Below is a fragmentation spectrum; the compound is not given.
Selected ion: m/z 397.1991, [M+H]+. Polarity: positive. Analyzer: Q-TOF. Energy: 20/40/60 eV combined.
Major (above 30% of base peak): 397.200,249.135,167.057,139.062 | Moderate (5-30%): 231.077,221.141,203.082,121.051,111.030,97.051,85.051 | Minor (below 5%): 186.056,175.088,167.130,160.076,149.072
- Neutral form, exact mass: 396.1910
- Proposed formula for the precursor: C20H25N6O3+
- Assign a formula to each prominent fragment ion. 231.077 C12H11N2O3+, 221.141 C11H17N4O+, 203.082 C11H11N2O2+, 139.062 C5H7N4O+, 121.051 C5H5N4+, 111.030 C3H3N4O+, 97.051 C3H5N4+, 85.051 C2H5N4+
- Fragment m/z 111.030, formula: C3H3N4O+
- What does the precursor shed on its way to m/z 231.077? C8H14N4
- Write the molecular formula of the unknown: C20H24N6O3
- From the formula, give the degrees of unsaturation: 12
- Groups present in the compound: amide; methoxy; benzene ring
- Identify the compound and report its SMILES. COc1ccc(-c2noc(CCC(=O)Nc3ncn(C4CCCCC4)n3)n2)cc1
